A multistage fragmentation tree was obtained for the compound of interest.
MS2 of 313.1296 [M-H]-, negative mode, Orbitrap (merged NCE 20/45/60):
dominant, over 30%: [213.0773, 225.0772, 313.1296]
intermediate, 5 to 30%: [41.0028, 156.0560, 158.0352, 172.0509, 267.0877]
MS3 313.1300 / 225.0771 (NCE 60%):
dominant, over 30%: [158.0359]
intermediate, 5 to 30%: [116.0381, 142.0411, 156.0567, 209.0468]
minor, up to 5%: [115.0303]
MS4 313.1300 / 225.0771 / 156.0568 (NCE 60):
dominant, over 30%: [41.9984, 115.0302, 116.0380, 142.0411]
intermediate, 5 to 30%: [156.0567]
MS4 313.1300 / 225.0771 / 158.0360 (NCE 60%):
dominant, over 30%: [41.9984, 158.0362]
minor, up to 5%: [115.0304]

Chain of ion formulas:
C16H17N4O3-, minus C4H8O2 gives C12H9N4O-
From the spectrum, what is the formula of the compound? C16H18N4O3. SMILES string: CCOC(=O)CCc1c(C)[nH]n(-c2nc3ccccc3[nH]2)c1=O.
